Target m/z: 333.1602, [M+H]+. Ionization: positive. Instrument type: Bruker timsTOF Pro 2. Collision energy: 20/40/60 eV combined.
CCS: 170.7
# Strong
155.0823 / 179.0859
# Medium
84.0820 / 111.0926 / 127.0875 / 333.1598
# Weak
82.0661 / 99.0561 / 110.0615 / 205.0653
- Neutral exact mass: 332.1518
- Formula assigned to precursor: C13H25N4O4S+
- Label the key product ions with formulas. 179.0859 C6H15N2O2S+; 155.0823 C7H11N2O2+; 127.0875 C6H11N2O+; 111.0926 C6H11N2+; 84.0820 C5H10N+
- Calculated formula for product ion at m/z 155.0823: C7H11N2O2+
- If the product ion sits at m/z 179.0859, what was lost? C7H10N2O2
- Class-specific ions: 84.0820 = tetrahydropyridinium (piperidine type)
- What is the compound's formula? C13H24N4O4S
- Degree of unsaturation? 4
- Which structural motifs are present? lactam, sulfonamide, urea, piperidine
- Identify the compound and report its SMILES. CS(=O)(=O)NC1CCN(C(=O)NC2CCCCNC2=O)CC1
